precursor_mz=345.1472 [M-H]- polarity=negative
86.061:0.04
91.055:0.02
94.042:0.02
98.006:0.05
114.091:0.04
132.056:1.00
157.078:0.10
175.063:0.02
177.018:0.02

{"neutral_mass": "346.1542", "candidate_formulas": "C13H23ClF4N4 (-0.8 ppm), C19H18N6O (+0.8 ppm), C10H25Cl2FN8 (-5.3 ppm), C18H25ClF2O2 (+9.7 ppm), C9H21F3N8OS (+9.7 ppm); 66 CHNOPSFCl formulas within 10 ppm", "formula": "C19H18N6O", "smiles": "Cn1ncc2cc(C(=O)NCc3cnn(Cc4ccccc4)c3)cnc21", "instrument": "Bruker timsTOF Pro 2", "collision_energy": "40 eV", "ccs": "196.5"}
